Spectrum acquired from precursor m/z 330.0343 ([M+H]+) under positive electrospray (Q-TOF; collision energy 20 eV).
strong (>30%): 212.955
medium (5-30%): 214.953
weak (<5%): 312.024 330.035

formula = C13H16BrNO4
smiles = CCN(CCC(=O)O)C(=O)c1ccc(Br)cc1OC
